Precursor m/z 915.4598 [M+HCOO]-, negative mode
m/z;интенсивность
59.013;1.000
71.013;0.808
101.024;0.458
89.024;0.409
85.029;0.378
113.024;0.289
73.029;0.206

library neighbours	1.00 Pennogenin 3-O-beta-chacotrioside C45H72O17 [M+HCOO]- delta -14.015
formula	C44H70O17
fragments	101.024 C4H5O3-, 71.013 C3H3O2-, 59.013 C2H3O2-
class	Lipids and lipid-like molecules / Steroids and steroid derivatives
smiles	CC1CCC2(OC1)OC1CC3C4CC=C5CC(OC6OC(CO)C(OC7OCC(O)C(O)C7O)C(O)C6OC6OC(C)C(O)C(O)C6O)CCC5(C)C4CCC3(C)C1(O)C2C
name	17-Hydroxy sprengerinin C
instrument	Orbitrap ID-X
collision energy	60% (normalized)
